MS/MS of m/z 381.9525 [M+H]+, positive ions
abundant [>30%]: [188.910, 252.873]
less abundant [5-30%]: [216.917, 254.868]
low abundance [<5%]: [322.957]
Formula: C12H13BrClNO4S
Smiles: O=C(O)C1CCCN(S(=O)(=O)c2cc(Cl)ccc2Br)C1
Instrument: Bruker timsTOF Pro 2
Collision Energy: 40 eV
Ccs: 165.4
